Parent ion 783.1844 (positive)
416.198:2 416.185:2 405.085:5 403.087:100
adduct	[2M+Na]+
neutral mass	380.0984
formula	C18H15F3N2O4
instrument	Bruker timsTOF Pro 2
collision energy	20 eV
ccs	269.6
